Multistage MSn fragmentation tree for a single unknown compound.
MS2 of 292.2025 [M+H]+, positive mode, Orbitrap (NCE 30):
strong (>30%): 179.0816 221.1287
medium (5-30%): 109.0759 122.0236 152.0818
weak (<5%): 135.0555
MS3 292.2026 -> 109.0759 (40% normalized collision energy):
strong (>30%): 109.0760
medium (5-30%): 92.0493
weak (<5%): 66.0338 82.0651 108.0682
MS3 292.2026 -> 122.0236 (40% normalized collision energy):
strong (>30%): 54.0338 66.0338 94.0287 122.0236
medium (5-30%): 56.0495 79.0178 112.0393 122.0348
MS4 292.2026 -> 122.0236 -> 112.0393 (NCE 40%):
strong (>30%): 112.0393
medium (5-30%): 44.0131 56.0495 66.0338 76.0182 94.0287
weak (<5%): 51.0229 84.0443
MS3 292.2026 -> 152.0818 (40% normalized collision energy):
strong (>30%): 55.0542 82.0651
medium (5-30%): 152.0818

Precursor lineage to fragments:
C16H26N3O2+ -(C10H17NO2)-> C6H9N2+
C16H26N3O2+ -(C10H22N2)-> C6H4NO2+
- Give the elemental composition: C16H25N3O2
- Tentative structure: CC(C)Oc1ccc(C(=O)NCC(C)N(C)C2CC2)cn1
